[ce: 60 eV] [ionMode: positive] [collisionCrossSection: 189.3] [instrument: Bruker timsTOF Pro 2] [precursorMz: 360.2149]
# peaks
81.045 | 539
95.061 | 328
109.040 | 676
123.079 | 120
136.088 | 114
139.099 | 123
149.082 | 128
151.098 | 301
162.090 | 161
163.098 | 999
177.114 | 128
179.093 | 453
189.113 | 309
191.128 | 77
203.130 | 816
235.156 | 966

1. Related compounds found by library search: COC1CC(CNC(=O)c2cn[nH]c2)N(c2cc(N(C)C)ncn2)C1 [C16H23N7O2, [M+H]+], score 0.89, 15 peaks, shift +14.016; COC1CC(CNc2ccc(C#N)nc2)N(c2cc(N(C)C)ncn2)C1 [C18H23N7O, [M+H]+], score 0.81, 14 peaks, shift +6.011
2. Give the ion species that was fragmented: [M+H]+
3. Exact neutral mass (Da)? 359.2070
4. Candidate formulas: C17H25N7O2 (+1.8 ppm), C14H29ClF3N5 (+3.5 ppm), C17H30FN3O2S (+9.3 ppm); 35 CHNOPSFCl formulas within 10 ppm
5. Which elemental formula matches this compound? C17H25N7O2
6. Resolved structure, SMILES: COC1CC(CNC(=O)Cn2ccnc2)N(c2cc(N(C)C)ncn2)C1
